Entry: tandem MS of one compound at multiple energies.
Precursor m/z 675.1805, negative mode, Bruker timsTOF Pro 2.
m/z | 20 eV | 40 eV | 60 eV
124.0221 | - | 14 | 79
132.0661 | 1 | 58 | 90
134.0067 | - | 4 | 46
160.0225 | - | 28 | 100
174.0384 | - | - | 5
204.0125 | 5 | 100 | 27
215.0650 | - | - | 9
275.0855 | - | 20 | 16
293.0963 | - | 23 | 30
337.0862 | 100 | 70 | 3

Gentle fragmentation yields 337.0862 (C15H17N2O5S-) as the main ion, while stronger fragmentation makes 160.0225 (C9H6NS-) the main ion.
Adduct	[2M-H]-
Fragments	337.0862 C15H17N2O5S-; 293.0963 C14H17N2O3S-; 204.0125 C10H6NO2S-; 160.0225 C9H6NS-; 134.0067 C7H4NS-; 132.0661 C5H10NO3-; 124.0221 C6H6NS-
Formula	C15H18N2O5S
Smiles	C(C(=O)N(CCOC)CC(=O)O)C1Sc2ccccc2NC1=O
